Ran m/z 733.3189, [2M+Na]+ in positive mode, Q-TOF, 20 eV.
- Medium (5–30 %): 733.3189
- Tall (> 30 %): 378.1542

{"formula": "C18H21N5O3", "fragments": "378.1542 C18H21N5NaO3+"}
